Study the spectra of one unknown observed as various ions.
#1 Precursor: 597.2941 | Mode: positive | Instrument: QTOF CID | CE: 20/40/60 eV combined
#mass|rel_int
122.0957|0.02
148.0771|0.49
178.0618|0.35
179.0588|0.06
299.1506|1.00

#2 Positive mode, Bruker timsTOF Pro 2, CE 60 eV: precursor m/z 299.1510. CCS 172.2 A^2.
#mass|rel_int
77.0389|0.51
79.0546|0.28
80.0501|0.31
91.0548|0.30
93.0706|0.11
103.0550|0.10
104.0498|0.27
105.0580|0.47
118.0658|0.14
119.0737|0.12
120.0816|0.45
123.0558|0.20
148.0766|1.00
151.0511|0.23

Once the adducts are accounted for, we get 298.1434 from 597.2941 as [2M+H]+, 298.1437 from 299.1510 as [M+H]+.
Q: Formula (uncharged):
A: C16H18N4O2
Q: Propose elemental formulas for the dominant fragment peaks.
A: from the [M+H]+ precursor, 148.0766 C9H10NO+; 120.0816 C8H10N+; 105.0580 C7H7N+; 91.0548 C7H7+; 77.0389 C6H5+
Q: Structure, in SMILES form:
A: C1CN(C(=O)c2ccc(N(C)C)cc2)Cc2c1nc[nH]c2=O
Q: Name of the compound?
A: 6-[4-(dimethylamino)benzoyl]-3H,4H,5H,6H,7H,8H-pyrido[4,3-d]pyrimidin-4-one
